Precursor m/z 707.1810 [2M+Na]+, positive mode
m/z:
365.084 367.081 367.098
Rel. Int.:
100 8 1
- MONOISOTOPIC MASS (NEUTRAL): 342.0951
- What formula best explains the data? C17H15FN4OS
- Which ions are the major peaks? 365.084 C17H15FN4NaOS+
- MS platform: Bruker timsTOF Pro 2
- Energy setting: 20/40/60 eV combined
- CCS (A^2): 254.4
